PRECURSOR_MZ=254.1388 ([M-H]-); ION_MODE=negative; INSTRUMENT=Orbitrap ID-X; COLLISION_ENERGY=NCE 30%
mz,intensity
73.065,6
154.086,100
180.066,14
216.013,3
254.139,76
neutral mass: 255.1471
precursor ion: C13H20NO4-
fragments: 180.066 C9H10NO3-, 154.086 C8H12NO2-, 73.065 C4H9O-
neutral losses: C5H8O2 (C5H8O2 (Boc group as isobutene + CO2)) to 154.086
formula: C13H21NO4
rdbe: 4
groups: carboxylic acid, carbamate, piperidine
smiles: CC(C)(C)OC(=O)N1CCC2(CC1)CC2C(=O)O
